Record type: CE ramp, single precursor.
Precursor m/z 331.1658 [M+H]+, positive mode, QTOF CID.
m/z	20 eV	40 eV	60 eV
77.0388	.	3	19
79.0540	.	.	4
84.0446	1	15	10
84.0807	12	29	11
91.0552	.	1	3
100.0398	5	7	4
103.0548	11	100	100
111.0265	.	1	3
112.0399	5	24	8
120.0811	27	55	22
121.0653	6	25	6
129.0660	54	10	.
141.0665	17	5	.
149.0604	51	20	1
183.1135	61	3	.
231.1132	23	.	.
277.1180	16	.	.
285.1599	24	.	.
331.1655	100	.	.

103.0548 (C8H7+) becomes the base peak at high energy, while 331.1655 (C18H23N2O4+) holds that role at low energy.
Deduce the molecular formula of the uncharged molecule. C18H22N2O4
Structure, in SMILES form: c1(C(C)(NC(=O)C2CC(=O)N(CC3CC3)C2)C(=O)O)ccccc1
